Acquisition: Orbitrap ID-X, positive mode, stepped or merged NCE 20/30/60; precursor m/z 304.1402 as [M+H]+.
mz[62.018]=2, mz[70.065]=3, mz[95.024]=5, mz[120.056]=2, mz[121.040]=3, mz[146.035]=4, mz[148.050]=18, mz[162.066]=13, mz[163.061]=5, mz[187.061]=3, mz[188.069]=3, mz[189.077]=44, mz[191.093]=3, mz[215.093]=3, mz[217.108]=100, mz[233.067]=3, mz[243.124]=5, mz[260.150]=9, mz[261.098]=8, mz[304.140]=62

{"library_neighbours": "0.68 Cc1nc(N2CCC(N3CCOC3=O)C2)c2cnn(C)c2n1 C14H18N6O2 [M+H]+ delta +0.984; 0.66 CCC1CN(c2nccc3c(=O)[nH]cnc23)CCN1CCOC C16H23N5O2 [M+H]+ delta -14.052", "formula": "C14H17N5O3", "fragments": "260.150 C13H18N5O+; 217.108 C11H13N4O+; 189.077 C9H9N4O+; 162.066 C8H8N3O+; 148.050 C7H6N3O+", "rdbe": "9", "class": "Organoheterocyclic compounds > Diazinanes > Piperazines", "name": "pipemidic acid", "smiles": "CCn1cc(C(=O)O)c(=O)c2cnc(N3CCNCC3)nc21"}
